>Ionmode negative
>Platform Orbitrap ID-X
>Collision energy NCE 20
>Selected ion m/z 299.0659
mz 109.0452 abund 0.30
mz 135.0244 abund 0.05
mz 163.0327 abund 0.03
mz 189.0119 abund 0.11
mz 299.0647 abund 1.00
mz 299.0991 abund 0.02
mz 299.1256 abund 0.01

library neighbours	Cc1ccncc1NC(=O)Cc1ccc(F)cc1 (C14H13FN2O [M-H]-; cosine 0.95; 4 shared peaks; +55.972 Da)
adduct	[M-H]-
formula	C16H13FN2OS
smiles	Cc1nc2ccc(NC(=O)Cc3ccc(F)cc3)cc2s1
